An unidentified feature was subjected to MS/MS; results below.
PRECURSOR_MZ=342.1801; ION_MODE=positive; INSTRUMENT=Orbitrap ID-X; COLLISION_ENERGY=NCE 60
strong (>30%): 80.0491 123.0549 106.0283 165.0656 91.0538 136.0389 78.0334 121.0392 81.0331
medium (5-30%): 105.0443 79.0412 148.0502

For [M+H]+ the neutral molecule weighs 342.1801 - 1.0073 = 341.1728.
At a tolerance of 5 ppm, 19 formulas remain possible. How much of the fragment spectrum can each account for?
C13H24N7O2P -0.3 ppm, 100%
C14H24ClN7O -0.8 ppm, 93%
C12H20FN9O2 +1.2 ppm, 100%
C19H23N3O3 -3.3 ppm, 100%
Fragment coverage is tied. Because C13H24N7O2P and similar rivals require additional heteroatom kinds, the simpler C19H23N3O3 is chosen (-3.3 ppm; RDBE 10).
Fragment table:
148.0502 C7H6N3O+, loss of C12H18O2
123.0549 C6H7N2O+, loss of C13H17NO2
121.0392 C6H5N2O+, loss of C13H19NO2
106.0283 C6H4NO+, loss of C13H20N2O2
105.0443 C6H5N2+, loss of C13H19NO3
91.0538 C7H7+, loss of C12H17N3O3; benzyl/tropylium
80.0491 C5H6N+, loss of C14H18N2O3
79.0412 C5H5N+, loss of C14H19N2O3
78.0334 C5H4N+, loss of C14H20N2O3
Assigned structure CCCCOc1ccc(C=NNC(=O)c2cccnc2)cc1OCC; molecular formula C19H23N3O3.
